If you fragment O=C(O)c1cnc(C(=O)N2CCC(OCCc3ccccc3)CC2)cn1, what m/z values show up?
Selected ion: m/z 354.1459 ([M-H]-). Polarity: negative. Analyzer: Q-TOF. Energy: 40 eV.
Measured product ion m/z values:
79.030 17
91.055 77
106.017 64
107.026 17
122.036 35
131.062 16
133.028 13
133.077 11
134.036 21
134.072 9
159.043 15
160.087 8
161.072 16
171.092 14
173.060 14
178.098 9
188.083 100
206.094 30
280.146 18
310.156 27
